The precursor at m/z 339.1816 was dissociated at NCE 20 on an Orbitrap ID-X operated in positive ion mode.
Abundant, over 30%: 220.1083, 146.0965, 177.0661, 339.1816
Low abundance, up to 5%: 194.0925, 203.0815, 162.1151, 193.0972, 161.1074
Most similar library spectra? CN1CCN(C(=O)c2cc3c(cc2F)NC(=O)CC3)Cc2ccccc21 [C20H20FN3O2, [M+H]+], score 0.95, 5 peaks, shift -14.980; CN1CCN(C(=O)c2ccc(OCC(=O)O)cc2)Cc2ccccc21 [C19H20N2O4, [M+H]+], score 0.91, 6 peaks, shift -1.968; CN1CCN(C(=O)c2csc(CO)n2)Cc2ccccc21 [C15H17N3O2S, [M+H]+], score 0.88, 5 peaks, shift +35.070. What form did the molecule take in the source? [M+H]+. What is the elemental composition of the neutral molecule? C19H22N4O2. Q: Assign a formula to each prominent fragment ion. 220.1083 C11H14N3O2+; 177.0661 C9H9N2O2+; 146.0965 C10H12N+. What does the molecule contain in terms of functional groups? amide, aniline nitrogen, urea, benzene ring. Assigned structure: CN1CCN(C(=O)c2ccc(CNC(N)=O)cc2)Cc2ccccc21.
